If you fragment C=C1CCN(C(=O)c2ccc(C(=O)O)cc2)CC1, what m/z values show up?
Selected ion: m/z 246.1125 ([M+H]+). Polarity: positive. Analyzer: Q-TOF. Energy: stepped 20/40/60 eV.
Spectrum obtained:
"Mass","rel. int.","assignment"
"65.0389","10","C5H5+"
"75.0233","3","C6H3+"
"81.0701","3","C6H9+"
"93.0336","5","C6H5O+"
"103.0181","3","C7H3O+"
"121.0287","29","C7H5O2+"
"149.0238","100","C8H5O3+"
"178.0505","5","C9H8NO3+"
"217.0865","2","C13H13O3+"
"246.1130","37","C14H16NO3+"
Collision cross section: 156.9
